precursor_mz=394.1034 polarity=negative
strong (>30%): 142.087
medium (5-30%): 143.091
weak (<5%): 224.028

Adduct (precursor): [M-H]-. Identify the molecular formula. C18H19F2N3O3S. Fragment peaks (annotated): 142.087 C7H12NO2-. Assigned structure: CC1CN(C(=O)Nc2ncc(Cc3ccc(F)c(F)c3)s2)CCC1C(=O)O. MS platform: Bruker timsTOF Pro 2. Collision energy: 20/40/60 eV combined. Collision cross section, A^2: 200.3.
